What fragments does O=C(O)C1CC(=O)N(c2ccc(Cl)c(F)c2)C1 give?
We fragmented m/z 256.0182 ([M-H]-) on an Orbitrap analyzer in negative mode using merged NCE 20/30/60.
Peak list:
+++ (above 30% of base peak)	99.0084 [C4H3O3-] / 212.0279 [C10H8ClFNO-] / 144.0017 [C6H4ClFN-] / 256.0176 [C11H8ClFNO3-]
++ (5-30%)	226.0071 [C10H6ClFNO2-] / 55.0185 [C3H3O-] / 67.0186 [C4H3O-] / 169.9808 / 41.9981 [CNO-]
